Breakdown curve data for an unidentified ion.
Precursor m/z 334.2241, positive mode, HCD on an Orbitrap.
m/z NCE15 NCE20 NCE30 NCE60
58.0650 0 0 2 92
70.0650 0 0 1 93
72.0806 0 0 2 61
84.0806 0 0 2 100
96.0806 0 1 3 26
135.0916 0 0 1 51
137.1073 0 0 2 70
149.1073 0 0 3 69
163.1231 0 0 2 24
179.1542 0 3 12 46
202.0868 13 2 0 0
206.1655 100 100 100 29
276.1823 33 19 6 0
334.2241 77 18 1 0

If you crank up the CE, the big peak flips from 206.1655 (C12H20N3+) to 84.0806 (C5H10N+).
1. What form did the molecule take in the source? [M+H]+
2. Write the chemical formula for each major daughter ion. 276.1823 C14H22N5O+, 206.1655 C12H20N3+, 179.1542 C11H19N2+, 163.1231 C10H15N2+, 149.1073 C9H13N2+, 137.1073 C8H13N2+, 135.0916 C8H11N2+, 96.0806 C6H10N+
3. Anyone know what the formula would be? C17H27N5O2
4. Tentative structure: COC(C)c1noc(CN2CCCN(C3CCC(C#N)C3)CC2)n1
